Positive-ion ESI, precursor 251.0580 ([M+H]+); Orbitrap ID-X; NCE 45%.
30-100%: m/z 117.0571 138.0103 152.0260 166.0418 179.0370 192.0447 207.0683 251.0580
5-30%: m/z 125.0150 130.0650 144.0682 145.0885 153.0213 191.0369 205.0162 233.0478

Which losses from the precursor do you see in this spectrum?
CO2 (carbon dioxide) to 207.0683
Based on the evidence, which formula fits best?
C12H11ClN2O2
Resolved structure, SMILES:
c1cc(Cl)ccc1-n1ncc(C(=O)O)c1CC
